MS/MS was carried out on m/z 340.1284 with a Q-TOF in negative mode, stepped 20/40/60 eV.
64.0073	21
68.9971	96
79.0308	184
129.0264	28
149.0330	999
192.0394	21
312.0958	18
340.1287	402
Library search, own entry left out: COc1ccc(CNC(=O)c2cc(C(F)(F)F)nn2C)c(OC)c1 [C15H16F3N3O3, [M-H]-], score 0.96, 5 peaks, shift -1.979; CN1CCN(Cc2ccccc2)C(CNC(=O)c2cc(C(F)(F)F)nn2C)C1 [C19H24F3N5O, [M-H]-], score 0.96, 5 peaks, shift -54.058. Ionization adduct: [M-H]-. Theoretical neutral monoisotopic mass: 341.1351. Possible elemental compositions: C19H20FN3S (-1.5 ppm), C16H18F3N3O2 (+1.7 ppm), C14H23F3NO3P (-3.2 ppm); 56 CHNOPSFCl formulas within 10 ppm. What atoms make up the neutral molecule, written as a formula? C16H18F3N3O2. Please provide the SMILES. CCOc1ccccc1C(C)NC(=O)c1cc(C(F)(F)F)nn1C.
